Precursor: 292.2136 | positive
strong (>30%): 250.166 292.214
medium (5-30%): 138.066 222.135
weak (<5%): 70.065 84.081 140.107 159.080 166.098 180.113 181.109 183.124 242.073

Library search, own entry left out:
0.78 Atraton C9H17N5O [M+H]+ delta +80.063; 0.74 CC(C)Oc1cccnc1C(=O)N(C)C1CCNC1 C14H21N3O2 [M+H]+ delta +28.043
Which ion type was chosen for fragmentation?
[M+H]+
Possible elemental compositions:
C15H25N5O (+1.4 ppm), C15H33NS2 (+3.0 ppm), C13H30N3O2P (-4.3 ppm), C14H30ClN3O (-4.9 ppm); 5 CHNOPSFCl formulas within 5 ppm
Candidate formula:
C15H25N5O
Product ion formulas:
250.166 C12H20N5O+; 222.135 C10H16N5O+; 138.066 C6H8N3O+
What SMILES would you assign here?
CC(C)Oc1cc(N2CCN(C3CCNC3)CC2)ncn1
MS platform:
Orbitrap ID-X
Energy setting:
20% (normalized)
